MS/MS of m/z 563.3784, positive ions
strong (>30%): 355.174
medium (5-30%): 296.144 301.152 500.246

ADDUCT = [2M+Na]+
NEUTRAL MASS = 270.1943
FORMULA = C14H26N2O3
INSTRUMENT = Bruker timsTOF Pro 2
COLLISION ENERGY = 40 eV
CCS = 229.0
